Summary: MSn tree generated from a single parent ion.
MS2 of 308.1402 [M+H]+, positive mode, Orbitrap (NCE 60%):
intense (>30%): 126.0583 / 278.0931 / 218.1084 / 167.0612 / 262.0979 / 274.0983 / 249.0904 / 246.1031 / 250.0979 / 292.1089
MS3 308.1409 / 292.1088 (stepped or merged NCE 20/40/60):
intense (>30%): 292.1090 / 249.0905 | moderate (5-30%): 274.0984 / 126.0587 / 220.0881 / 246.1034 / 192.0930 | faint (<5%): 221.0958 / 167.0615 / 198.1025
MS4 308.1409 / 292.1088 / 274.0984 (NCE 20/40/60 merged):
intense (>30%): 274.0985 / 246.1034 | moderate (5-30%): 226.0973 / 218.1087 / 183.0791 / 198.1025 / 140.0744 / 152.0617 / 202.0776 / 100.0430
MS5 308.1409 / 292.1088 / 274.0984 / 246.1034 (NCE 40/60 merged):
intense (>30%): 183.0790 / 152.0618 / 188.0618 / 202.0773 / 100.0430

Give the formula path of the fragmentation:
C15H19FN3O3+, minus CH4 gives C14H15FN3O3+, minus H2O gives C14H13FN3O2+, minus CO gives C13H13FN3O+
1. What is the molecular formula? C15H18FN3O3
2. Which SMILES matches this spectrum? CCc1ncnc(Nc2cc(OC)c(OC)c(OC)c2)c1F
